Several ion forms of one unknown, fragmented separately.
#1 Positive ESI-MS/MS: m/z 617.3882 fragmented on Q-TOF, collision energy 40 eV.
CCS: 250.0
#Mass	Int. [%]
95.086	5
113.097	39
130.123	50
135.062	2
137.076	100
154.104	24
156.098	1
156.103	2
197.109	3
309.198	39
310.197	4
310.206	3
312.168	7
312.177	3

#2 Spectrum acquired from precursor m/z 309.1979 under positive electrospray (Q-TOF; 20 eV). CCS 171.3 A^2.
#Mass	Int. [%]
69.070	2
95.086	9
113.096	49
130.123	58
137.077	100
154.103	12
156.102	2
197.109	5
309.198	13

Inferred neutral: 308.1905 from 617.3882 as [2M+H]+; 308.1906 from 309.1979 as [M+H]+
formula	C17H25FN2O2
fragments	from the [M+H]+ precursor, 154.103 C9H13FN+; 137.077 C9H10F+; 130.123 C7H16NO+; 113.096 C7H13O+; 95.086 C7H11+
smiles	Cc1cc(CNC(=O)NC(C)C2CCOCC2)cc(C)c1F
